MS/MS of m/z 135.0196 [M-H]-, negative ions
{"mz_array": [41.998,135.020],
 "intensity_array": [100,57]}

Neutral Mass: 136.0273
Formula: C6H4N2O2
Fragments: 41.998 CNO-
Diagnostic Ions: 41.998 = cyanate
Groups: pyrimidine; alkyne
Name: Eniluracil
Smiles: C#Cc1c[nH]c(=O)[nH]c1=O
Instrument: Orbitrap ID-X
Collision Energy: merged NCE 20/30/60
